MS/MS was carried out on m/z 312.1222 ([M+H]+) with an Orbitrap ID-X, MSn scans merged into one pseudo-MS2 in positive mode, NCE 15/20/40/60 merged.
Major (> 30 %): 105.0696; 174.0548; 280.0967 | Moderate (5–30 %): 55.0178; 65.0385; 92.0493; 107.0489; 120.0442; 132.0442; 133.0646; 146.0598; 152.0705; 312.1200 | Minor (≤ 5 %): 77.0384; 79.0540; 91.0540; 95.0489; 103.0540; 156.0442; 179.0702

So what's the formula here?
C18H17NO4
Enter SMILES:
c1(C(=O)OC)ccccc1NC(=O)C1COc2ccccc2C1
